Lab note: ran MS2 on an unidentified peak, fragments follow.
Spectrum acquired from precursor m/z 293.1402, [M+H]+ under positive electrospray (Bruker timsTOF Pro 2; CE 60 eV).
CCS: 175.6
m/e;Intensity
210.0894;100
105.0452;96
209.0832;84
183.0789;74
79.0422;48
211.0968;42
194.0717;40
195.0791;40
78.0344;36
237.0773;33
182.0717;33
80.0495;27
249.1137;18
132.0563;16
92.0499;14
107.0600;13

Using [M+H]+, the arithmetic 293.1402 - 1.0073 gives 292.1329 Da for M.
formula_candidates=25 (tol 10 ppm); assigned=C17H16N4O; error=+1.8 ppm; rdbe=12
Product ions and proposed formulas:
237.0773 C13H9N4O+, loss of C4H8
211.0968 C12H11N4+, loss of C5H6O
209.0832 C12H9N4+, loss of C5H8O
194.0717 C12H8N3+, loss of C5H9NO
182.0717 C11H8N3+, loss of C6H9NO
79.0422 C5H5N+, loss of C12H12N3O
78.0344 C5H4N+, loss of C12H13N3O
Which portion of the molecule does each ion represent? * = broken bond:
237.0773 *C(=O)Nc1ccc2[nH]c(-c3ccccn3)nc2c1
211.0968 *Nc1ccc2[nH]c(-c3ccccn3)nc2c1
209.0832 *Nc1ccc2[nH]c(-c3ccccn3)nc2c1
194.0717 *c1ccc2[nH]c(-c3ccccn3)nc2c1
With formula C17H16N4O, the structure that explains the spectrum is CC1(C(=O)Nc2ccc3[nH]c(-c4ccccn4)nc3c2)CC1.
